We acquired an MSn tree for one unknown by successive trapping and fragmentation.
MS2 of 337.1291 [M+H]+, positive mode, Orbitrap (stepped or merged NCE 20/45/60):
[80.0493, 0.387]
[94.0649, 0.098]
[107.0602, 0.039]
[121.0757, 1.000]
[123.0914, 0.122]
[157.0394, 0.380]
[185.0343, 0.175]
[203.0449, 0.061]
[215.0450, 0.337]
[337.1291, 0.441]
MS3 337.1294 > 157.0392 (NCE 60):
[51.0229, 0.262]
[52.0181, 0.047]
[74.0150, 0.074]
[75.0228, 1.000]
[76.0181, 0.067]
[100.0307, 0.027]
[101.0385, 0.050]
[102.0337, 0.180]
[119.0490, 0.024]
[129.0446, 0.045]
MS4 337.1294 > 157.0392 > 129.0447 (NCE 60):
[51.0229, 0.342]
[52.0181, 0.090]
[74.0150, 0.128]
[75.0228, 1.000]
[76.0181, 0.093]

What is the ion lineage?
C18H17N4O3+ -(C9H12N2O2)-> C9H5N2O+ -(CO)-> C8H5N2+
1. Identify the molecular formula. C18H16N4O3
2. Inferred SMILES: CN(Cc1ccncc1)C(=O)c1cn[nH]c1-c1ccc2c(c1)OCO2
3. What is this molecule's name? 5-(1,3-dioxaindan-5-yl)-N-methyl-N-[(pyridin-4-yl)methyl]-1H-pyrazole-4-carboxamide
